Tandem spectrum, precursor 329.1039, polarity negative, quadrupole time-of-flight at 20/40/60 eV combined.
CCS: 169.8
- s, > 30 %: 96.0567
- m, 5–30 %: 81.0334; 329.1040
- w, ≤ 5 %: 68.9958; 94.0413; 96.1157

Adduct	[M-H]-
Neutral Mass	330.1104
Candidate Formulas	C10H16FN8O2P (-1.8 ppm), C14H14F4N4O (+2.4 ppm), C12H19N4O5P (+5.7 ppm); 68 CHNOPSFCl formulas within 10 ppm
Formula	C14H14F4N4O
Fragments	96.0567 C4H6N3-
Groups	urea; benzene ring; pyrazole; trifluoromethyl; aryl fluoride
Smiles	Cn1nccc1NC(=O)NC(C)(c1ccc(F)cc1)C(F)(F)F
